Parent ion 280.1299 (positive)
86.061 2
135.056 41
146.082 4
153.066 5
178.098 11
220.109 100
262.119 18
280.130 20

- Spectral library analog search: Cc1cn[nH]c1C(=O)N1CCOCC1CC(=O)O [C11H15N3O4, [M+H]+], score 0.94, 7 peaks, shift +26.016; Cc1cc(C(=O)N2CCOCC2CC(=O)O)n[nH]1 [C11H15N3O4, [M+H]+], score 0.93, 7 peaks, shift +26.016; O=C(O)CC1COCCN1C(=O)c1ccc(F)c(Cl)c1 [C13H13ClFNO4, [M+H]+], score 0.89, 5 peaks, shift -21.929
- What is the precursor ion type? [M+H]+
- Monoisotopic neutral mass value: 279.1219
- Which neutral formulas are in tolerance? C10H18FN3O5 (-1.5 ppm), C13H17N3O4 (+2.6 ppm), C16H16F3N (-3.1 ppm), C8H17F4N3O3 (+7.2 ppm); 18 CHNOPSFCl formulas within 10 ppm
- Based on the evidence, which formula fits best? C13H17N3O4
- SMILES: O=C(O)CC1COCCN1C(=O)c1cc(C2CC2)[nH]n1
- Which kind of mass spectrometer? Bruker timsTOF Pro 2
- Energy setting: 20 eV
- Collision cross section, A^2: 163.8
